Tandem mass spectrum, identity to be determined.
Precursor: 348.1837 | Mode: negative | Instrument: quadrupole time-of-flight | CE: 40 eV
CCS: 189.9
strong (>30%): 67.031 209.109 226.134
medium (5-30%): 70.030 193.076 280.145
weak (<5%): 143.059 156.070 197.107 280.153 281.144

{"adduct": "[M-H]-", "formula": "C20H23N5O", "smiles": "O=C(CCn1ccnc1)N1CCCCC1c1nc(-c2ccccc2)c[nH]1", "name": "3-(1H-imidazol-1-yl)-1-[2-(4-phenyl-1H-imidazol-2-yl)piperidin-1-yl]propan-1-one"}
